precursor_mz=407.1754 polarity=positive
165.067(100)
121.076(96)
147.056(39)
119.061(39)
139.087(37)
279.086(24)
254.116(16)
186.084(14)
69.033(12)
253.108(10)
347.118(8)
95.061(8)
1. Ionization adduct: [M+H]+
2. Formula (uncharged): C19H26N4O4S
3. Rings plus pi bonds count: 9
4. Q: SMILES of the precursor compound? c1cc(NS(=O)(=O)CC)ccc1NC(=O)C1CCOC1c1ccnn1C(C)C
5. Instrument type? Bruker timsTOF Pro 2
6. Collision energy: 40 eV
7. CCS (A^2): 185.5
